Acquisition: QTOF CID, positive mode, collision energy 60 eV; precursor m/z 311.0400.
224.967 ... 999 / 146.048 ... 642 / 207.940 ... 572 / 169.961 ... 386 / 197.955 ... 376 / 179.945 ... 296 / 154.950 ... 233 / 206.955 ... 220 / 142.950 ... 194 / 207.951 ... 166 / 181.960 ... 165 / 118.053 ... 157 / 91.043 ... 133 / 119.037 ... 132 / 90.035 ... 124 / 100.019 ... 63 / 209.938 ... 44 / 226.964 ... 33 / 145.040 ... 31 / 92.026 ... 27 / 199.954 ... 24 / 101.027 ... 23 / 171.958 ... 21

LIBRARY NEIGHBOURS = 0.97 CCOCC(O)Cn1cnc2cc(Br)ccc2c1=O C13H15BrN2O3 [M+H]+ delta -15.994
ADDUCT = [M+H]+
NEUTRAL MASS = 310.0317
FORMULA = C13H15BrN2O2
FRAGMENTS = 224.967 C8H6BrN2O+, 207.940 C8H3BrNO+, 206.955 C8H4BrN2+, 146.048 C8H6N2O+, 118.053 C7H6N2+
RDBE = 7
SMILES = CCC(C)(O)Cn1cnc2cc(Br)ccc2c1=O
